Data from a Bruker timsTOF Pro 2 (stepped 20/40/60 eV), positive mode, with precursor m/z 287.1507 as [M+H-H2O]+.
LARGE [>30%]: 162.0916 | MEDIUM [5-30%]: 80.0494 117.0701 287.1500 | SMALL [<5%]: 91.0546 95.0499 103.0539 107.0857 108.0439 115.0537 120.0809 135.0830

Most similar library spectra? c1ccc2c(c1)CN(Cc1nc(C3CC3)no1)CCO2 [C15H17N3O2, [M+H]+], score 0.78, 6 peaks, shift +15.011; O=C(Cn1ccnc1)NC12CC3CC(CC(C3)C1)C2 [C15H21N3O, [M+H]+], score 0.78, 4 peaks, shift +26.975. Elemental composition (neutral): C15H20N4O3. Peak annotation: 162.0916 C10H12NO+; 95.0499 C6H7O+; 80.0494 C5H6N+. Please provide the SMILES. CC(=O)Nc1ccn(C2CCN(Cc3ccc(CO)o3)C2)n1.
